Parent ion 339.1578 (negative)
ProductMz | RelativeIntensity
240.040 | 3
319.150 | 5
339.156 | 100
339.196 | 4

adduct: [M-H]-
neutral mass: 340.1650
formula: C19H23F3O2
fragments: 319.150 C19H21F2O2-
smiles: Oc1cc2c(cc1O)C(=CCCCCCCCC)C=C2C(F)(F)F
name: (E/Z)-E64FC26
instrument: Orbitrap ID-X
collision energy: NCE 20%
